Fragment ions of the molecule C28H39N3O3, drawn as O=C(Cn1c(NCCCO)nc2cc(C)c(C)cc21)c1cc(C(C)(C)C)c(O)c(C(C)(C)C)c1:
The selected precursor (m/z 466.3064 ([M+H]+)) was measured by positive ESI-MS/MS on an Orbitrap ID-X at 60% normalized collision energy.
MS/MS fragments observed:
> 175.1104=1000
> 202.1339=680
> 233.1535=581
> 174.1027=572
> 466.3062=512
> 161.0946=445
> 147.0916=421
> 175.0867=327
> 219.1744=283
> 232.1446=261
> 203.1431=240
> 188.1182=228
